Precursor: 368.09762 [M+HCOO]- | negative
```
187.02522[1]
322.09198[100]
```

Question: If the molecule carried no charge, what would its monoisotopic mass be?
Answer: 323.0994
Question: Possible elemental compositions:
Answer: C8H20ClF2N5O2S (0.0 ppm), C14H12F3N5O (+0.1 ppm), C10H18ClN5O5 (-0.7 ppm), C13H23Cl2N3S (+1.4 ppm), C11H13F4N5O2 (-3.5 ppm); 27 CHNOPSFCl formulas within 5 ppm
Question: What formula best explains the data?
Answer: C14H12F3N5O
Question: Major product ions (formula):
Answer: 322.09198 C14H11F3N5O-
Question: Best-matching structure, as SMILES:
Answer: OC(CNc1ccc2nnc(C(F)(F)F)n2n1)c1ccccc1
Question: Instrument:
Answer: Orbitrap ID-X
Question: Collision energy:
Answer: NCE 15%
